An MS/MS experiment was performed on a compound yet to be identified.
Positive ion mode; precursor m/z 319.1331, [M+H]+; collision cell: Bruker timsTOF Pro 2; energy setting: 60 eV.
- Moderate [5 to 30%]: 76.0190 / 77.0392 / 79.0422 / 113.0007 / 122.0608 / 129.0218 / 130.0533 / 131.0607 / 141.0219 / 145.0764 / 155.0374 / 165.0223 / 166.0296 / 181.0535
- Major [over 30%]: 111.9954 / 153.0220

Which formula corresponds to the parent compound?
C16H19ClN4O
Output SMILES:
COc1cccc(CNC2CCN(c3ncccc3Cl)C2)n1
